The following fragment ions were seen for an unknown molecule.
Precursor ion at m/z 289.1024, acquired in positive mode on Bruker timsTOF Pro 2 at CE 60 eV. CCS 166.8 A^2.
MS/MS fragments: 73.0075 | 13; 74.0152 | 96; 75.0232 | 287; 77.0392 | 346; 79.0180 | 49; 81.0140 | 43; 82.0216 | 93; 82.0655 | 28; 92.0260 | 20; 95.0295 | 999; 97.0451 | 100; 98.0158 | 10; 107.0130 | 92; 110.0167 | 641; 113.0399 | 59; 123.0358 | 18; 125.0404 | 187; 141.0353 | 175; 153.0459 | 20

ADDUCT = [M+H]+
FORMULA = C12H17FN2O3S
GROUPS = methoxy; primary amine; sulfonamide; benzene ring; piperidine; aryl fluoride
SMILES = COc1ccc(S(=O)(=O)N2CCCC(N)C2)cc1F
NAME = (3R)-1-(3-fluoro-4-methoxybenzenesulfonyl)piperidin-3-amine
